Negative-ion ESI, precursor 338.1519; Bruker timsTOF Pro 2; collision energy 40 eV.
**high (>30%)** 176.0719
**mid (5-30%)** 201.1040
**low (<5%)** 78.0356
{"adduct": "[M-H]-", "candidate_formulas": "C19H21N3O3 (+2.6 ppm), C16H25ClF3NO (+4.4 ppm), C12H26FN5OS2 (+8.5 ppm), C16H22F5NO (-8.8 ppm); 44 CHNOPSFCl formulas within 10 ppm", "formula": "C19H21N3O3", "smiles": "CC(NC(=O)COc1cccc(N2CCCC2=O)c1)c1cccnc1", "name": "2-[3-(2-oxopyrrolidin-1-yl)phenoxy]-N-[1-(pyridin-3-yl)ethyl]acetamide"}
